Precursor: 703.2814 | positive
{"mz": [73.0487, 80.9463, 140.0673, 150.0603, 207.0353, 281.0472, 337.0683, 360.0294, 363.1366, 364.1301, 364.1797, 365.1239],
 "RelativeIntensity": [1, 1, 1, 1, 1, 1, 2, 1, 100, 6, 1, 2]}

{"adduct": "[2M+Na]+", "neutral_mass": "340.1457", "formula": "C16H24N2O4S", "groups": "sulfonamide; pyrrolidine; furan", "smiles": "O1CCCN(S(=O)(=O)N2CCCC2c2ccco2)C2CCCC12", "instrument": "Bruker timsTOF Pro 2", "collision_energy": "60 eV", "ccs": "245.7"}
